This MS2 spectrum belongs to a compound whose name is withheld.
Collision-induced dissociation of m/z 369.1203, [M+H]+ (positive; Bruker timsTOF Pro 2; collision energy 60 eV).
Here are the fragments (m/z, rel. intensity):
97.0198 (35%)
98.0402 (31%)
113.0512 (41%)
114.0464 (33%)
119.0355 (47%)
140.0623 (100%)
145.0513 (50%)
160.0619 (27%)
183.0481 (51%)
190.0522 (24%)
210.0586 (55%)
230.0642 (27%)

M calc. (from [M+H]+): 369.1203 - 1.0073 = 368.1130 Da
Against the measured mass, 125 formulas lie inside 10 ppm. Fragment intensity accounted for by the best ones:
C11H13F5N8O -0.6 ppm, 95%
C14H23F2N2O3PS -1.3 ppm, 100%
C21H15F3N2O -1.7 ppm, 100%
C17H22FN2O2PS +1.8 ppm, 95%
C14H12F4N8 +2.5 ppm, 100%
Tie-break: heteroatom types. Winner C14H12F4N8 (+2.5 ppm, RDBE 11); runner-up C21H15F3N2O needs more element kinds.
Identify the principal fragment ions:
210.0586 C8H6F2N5+, loss of C6H7F2N3
145.0513 C7H5N4+, loss of C7H8F4N4
140.0623 C6H7FN3+, loss of C8H6F3N5
119.0355 C5H3N4+, loss of C9H10F4N4
97.0198 C4H2FN2+, loss of C10H11F3N6
For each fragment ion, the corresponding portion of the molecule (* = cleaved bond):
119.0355 *c1nc(*)c2nc[nH]c2n1
97.0198 *c1ncc(F)cn1
The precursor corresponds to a C14H12F4N8 species with structure Fc1cnc(N2CCN(c3nc(C(F)(F)F)nc4[nH]cnc34)CC2)nc1.
Isomers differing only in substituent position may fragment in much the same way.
